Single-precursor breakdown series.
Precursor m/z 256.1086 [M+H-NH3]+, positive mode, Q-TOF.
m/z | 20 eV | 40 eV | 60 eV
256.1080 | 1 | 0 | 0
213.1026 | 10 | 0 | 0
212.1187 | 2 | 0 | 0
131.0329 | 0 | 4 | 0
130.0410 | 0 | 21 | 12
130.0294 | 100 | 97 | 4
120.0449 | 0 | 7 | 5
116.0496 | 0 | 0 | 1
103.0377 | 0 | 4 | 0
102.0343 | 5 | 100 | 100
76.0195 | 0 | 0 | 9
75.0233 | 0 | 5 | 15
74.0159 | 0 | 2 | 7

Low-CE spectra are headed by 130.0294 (C8H4NO+); high-CE spectra are headed by 102.0343 (C7H4N+).
- Main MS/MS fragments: 130.0294 C8H4NO+, 102.0343 C7H4N+, 75.0233 C6H3+
- Deduce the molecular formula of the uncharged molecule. C14H16N4O2
- Structure, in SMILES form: C(=O)(c1ccc(-c2ncon2)cc1)N1CCCC1CN
- Record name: 1-{1-[4-(1,2,4-oxadiazol-3-yl)benzoyl]pyrrolidin-2-yl}methanamine
